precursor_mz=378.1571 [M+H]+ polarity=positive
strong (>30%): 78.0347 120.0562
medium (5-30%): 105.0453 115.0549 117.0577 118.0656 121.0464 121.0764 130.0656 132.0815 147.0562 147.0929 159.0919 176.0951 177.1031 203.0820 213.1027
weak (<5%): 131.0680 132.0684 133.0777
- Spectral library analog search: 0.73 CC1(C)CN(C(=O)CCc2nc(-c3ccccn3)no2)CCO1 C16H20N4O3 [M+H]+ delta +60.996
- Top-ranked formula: C20H19N5O3
- Fragment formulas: 132.0815 C9H10N+, 121.0764 C7H9N2+, 120.0562 C6H6N3+, 105.0453 C6H5N2+, 78.0347 C5H4N+
- SMILES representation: O=C(CCc1nc(-c2ccccn2)no1)Nc1ccc2c(c1)CCCC(=O)N2
- MS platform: Bruker timsTOF Pro 2
- CE: 60 eV
- Collision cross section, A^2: 199.1
